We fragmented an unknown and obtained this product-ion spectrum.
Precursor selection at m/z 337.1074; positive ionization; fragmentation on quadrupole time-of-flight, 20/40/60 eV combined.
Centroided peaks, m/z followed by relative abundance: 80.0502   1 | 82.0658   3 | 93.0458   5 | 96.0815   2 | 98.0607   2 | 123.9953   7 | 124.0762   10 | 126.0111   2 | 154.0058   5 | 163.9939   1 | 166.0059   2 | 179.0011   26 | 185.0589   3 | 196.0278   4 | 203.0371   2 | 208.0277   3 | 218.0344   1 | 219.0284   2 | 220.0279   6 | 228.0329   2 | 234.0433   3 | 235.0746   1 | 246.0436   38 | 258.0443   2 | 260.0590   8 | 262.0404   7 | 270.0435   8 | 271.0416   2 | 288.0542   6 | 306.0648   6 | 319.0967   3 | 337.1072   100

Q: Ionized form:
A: [M+H]+
Q: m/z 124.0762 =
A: C7H10NO+
Q: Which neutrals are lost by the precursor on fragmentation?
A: CH5N (methylamine) to 306.0648
Q: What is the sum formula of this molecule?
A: C15H17ClN4O3
Q: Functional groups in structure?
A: amide; alcohol; benzene ring; pyrrolidine; pyrimidine; aryl chloride
Q: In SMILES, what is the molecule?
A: OC1CN(c2nc(O)c3ccc(Cl)cc3n2)CC1CC(=O)NC
Q: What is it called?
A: rac-2-[(3R,4S)-1-(7-chloro-4-hydroxyquinazolin-2-yl)-4-hydroxypyrrolidin-3-yl]-N-methylacetamide
